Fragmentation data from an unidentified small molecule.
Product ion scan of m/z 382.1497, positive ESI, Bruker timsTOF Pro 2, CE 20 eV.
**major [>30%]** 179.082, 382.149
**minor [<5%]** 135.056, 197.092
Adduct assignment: [M+H]+
Exact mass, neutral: 381.1413
Product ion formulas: 179.082 C9H11N2O2+
So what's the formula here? C17H18F3N5O2
What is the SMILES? C1c2cnc(C(F)(F)F)nc2CCN1C(=O)c1n[nH]c2c1CC(C)OC2C
